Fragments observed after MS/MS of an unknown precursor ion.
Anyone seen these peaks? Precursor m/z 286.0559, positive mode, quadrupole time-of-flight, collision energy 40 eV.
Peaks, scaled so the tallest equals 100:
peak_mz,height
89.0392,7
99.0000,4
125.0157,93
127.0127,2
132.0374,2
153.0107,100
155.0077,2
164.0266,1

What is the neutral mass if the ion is [M+H]+? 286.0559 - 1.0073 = 285.0486 Da.
Entry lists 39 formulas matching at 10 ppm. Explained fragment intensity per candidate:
C7H7F4N5O3 +0.4 ppm, 100%
C12H10ClF2N3O +2.0 ppm, 100%
C10H6F3N5O2 +4.4 ppm, 100%
C9H8FN5O5 -8.1 ppm, 100%
Tied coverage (C12H10ClF2N3O / C7H7F4N5O3). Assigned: C12H10ClF2N3O | +2.0 ppm | RDBE 8
The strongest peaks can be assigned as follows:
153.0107 C8H6ClO+, loss of C4H5F2N3
125.0157 C7H6Cl+, loss of C5H5F2N3O; chlorobenzyl
Substructure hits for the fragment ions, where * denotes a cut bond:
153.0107 *C(=O)c1ccc(C)c(Cl)c1
125.0157 *c1ccc(C)c(Cl)c1
Structure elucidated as Cc1ccc(C(=O)Nc2cnn(C(F)F)c2)cc1Cl; its formula is C12H10ClF2N3O.
